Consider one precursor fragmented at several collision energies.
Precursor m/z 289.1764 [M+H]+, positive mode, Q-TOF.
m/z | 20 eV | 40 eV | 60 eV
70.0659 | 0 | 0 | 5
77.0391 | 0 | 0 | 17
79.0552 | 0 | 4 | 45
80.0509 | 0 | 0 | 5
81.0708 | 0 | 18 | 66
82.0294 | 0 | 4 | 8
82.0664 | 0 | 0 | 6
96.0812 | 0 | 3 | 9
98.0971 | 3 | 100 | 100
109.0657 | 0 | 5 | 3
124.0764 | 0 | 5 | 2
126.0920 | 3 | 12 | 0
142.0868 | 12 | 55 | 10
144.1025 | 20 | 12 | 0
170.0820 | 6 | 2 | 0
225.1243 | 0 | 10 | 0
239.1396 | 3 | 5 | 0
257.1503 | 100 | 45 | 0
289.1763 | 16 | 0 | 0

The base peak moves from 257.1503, C12H21N2O4+, at the lowest energy to 98.0971, C6H12N+, at the highest.
Question: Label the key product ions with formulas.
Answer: 257.1503 C12H21N2O4+; 225.1243 C11H17N2O3+; 144.1025 C7H14NO2+; 142.0868 C7H12NO2+; 126.0920 C7H12NO+; 98.0971 C6H12N+; 81.0708 C6H9+; 79.0552 C6H7+
Question: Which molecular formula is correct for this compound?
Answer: C13H24N2O5
Question: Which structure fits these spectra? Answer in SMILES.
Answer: COCC(COC)NC(=O)N1CC(C)CC(C(=O)O)C1
